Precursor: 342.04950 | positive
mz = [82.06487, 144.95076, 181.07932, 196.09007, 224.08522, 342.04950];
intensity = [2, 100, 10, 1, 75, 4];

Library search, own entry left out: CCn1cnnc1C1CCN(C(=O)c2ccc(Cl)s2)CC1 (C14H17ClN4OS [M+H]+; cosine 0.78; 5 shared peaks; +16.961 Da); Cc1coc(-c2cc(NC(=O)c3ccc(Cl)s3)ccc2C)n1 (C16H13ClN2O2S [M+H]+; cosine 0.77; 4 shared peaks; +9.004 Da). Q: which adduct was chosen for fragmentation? [M+H]+. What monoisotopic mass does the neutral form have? 341.0423. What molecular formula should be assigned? C14H16ClN3OS2. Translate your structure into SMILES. n1nc(CC)sc1C1CCN(C(=O)c2ccc(Cl)s2)CC1. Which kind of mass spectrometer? Orbitrap ID-X. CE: 30% (normalized).
